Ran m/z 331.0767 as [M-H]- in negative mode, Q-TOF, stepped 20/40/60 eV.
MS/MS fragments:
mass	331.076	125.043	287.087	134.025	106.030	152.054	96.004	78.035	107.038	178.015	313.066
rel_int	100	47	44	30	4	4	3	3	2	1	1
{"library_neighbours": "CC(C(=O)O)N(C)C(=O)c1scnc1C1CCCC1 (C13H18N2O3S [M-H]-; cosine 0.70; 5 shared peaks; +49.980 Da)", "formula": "C16H16N2O4S", "fragments": "287.087 C15H15N2O2S-, 152.054 C8H10NS-, 134.025 C7H4NO2-, 106.030 C6H4NO-", "smiles": "O=C(O)c1cc(NC(=O)c2scnc2C2CCCC2)ccc1O"}
